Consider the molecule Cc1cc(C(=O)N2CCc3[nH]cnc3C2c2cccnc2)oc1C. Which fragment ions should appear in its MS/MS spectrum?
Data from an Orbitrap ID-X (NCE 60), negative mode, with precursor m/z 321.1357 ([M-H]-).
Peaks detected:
168.0560:100[C10H6N3-] 41.9981:65[CNO-] 143.0609:28[C9H7N2-] 170.0717:15[C10H8N3-] 116.0501:7[C8H6N-] 141.0452:7[C9H5N2-] 155.0482:3[C9H5N3-] 133.0276:3[C6H3N3O-] 93.0452:3[C5H5N2-]
